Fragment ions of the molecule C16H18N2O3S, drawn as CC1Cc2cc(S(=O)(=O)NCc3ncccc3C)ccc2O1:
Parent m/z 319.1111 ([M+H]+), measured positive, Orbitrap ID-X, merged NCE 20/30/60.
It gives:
Tall [>30%]: [79.0538 / 161.0706 / 185.0378 / 197.0265 / 319.1110]
Medium [5-30%]: [95.0487 / 103.0538 / 105.0694 / 106.0648 / 124.0754 / 133.0645 / 149.0594 / 151.0750 / 301.1006]
Short [<5%]: [121.0758]
